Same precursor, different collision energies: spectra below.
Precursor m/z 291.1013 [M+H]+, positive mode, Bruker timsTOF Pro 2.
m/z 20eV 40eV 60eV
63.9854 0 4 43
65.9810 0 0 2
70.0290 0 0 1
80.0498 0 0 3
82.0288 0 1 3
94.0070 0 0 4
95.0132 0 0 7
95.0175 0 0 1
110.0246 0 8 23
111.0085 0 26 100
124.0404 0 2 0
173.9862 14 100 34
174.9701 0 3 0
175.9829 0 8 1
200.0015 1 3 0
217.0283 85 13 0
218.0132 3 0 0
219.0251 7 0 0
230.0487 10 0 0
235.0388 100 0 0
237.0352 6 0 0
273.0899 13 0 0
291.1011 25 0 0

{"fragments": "273.0899 C11H17N2O4S+, 235.0388 C7H11N2O5S+, 230.0487 C9H12NO4S+, 217.0283 C7H9N2O4S+, 173.9862 C5H4NO4S+, 110.0246 C5H4NO2+, 63.9854 H2NOS+", "formula": "C11H18N2O5S", "smiles": "CC(C)(C)NS(=O)(=O)c1ccc(C(=O)NCCO)o1"}
